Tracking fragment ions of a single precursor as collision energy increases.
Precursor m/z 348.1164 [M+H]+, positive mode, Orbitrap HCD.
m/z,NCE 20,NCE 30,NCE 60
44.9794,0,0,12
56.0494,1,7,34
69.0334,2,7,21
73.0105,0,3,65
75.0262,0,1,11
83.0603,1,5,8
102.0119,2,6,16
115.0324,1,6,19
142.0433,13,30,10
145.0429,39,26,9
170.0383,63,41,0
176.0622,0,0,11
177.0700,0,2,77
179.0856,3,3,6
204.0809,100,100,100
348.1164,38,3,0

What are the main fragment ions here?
204.0809 C15H10N+; 177.0700 C14H9+; 176.0622 C14H8+; 170.0383 C6H8N3OS+; 145.0429 C5H9N2OS+; 142.0433 C5H8N3S+; 115.0324 C4H7N2S+; 102.0119 C2H4N3S+
Formula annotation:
C20H17N3OS
Proposed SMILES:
CCC1SC(NN=Cc2c3ccccc3cc3ccccc23)=NC1=O
